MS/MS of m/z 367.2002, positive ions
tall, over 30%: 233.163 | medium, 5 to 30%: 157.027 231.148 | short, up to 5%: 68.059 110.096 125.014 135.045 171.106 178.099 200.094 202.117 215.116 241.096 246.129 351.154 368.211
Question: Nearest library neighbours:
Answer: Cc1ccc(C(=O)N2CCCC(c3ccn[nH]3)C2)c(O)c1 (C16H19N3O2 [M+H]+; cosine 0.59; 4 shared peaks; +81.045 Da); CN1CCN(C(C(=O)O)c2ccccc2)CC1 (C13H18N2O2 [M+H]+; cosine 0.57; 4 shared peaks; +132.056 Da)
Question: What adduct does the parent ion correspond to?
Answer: [M+Na]+
Question: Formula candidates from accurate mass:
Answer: C10H29FN8O2S (-2.4 ppm), C20H28N2O3 (+2.9 ppm), C17H32ClF3O (+4.7 ppm); 27 CHNOPSFCl formulas within 10 ppm
Question: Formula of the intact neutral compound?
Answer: C20H28N2O3
Question: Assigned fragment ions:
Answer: 233.163 C12H22N2NaO+, 231.148 C12H20N2NaO+, 171.106 C12H13N+, 135.045 C8H7O2+
Question: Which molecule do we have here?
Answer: N-[1-(2-hydroxy-5-methylbenzoyl)piperidin-4-yl]cyclohexanecarboxamide
Question: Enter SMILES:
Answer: Oc1ccc(C)cc1C(=O)N1CCC(NC(=O)C2CCCCC2)CC1
Question: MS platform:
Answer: Bruker timsTOF Pro 2
Question: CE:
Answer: 40 eV
Question: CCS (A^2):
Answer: 193.0
